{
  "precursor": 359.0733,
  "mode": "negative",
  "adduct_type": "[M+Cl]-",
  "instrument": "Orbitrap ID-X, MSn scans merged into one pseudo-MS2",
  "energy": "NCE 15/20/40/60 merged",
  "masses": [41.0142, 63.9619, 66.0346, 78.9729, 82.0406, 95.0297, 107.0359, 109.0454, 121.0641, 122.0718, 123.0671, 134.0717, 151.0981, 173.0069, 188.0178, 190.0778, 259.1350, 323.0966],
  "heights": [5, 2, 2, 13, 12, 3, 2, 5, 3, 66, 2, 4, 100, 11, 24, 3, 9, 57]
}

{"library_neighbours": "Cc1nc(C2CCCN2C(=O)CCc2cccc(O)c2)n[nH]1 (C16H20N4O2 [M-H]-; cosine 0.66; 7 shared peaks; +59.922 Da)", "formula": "C14H17FN4O2S", "fragments": "323.0966 C14H16FN4O2S-; 151.0981 C7H11N4-; 122.0718 C6H8N3-", "name": "3-{1-[(3-FLUOROPHENYL)METHANESULFONYL]PYRROLIDIN-2-YL}-5-METHYL-4H-1,2,4-TRIAZOLE", "smiles": "N1(S(=O)(=O)Cc2cccc(F)c2)CCCC1c1n[nH]c(C)n1"}
